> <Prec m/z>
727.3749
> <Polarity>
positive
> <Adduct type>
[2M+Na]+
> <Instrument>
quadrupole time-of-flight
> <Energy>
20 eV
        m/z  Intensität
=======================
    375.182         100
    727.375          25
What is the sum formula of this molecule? C17H28N4O2S
Major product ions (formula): 375.182 C17H28N4NaO2S+
